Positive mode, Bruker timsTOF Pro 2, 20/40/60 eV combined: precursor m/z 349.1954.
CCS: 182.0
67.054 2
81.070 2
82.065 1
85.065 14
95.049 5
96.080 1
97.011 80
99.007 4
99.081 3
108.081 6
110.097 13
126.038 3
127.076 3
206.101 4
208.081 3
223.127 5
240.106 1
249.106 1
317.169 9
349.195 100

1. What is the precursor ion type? [M+H]+
2. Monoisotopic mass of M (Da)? 348.1871
3. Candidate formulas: C18H33ClO2S (-2.5 ppm), C19H28N2O2S (+2.8 ppm), C10H25N10O2P (-5.3 ppm), C11H27ClF2N6O2 (+8.4 ppm), C19H25FN2O3 (+9.2 ppm); 41 CHNOPSFCl formulas within 10 ppm
4. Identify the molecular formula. C19H28N2O2S
5. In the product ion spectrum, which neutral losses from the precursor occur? CH4O (methanol) to 317.169
6. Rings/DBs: 7
7. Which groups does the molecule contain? amide, methoxy, secondary amine, piperidine, thiophene
8. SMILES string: C1CC2(CCN1)CC2N(Cc1ccsc1)C(=O)CC1(COC)CC1
